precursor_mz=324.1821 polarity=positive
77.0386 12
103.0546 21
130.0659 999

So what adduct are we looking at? [M+H]+. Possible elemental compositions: C18H21N5O (+0.7 ppm), C15H22FN5O2 (-2.9 ppm), C11H26N5O4P (+8.0 ppm), C13H27FN3O3P (-8.0 ppm); 22 CHNOPSFCl formulas within 10 ppm. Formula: C18H21N5O. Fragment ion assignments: 130.0659 C9H8N+. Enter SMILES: NC(=O)c1cnn2c1CC(CNCc1cccc3[nH]ccc13)CC2. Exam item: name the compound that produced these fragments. 5-({[(1H-indol-4-yl)methyl]amino}methyl)-4H,5H,6H,7H-pyrazolo[1,5-a]pyridine-3-carboxamide. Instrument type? Bruker timsTOF Pro 2. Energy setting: 40 eV. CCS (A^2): 175.2.
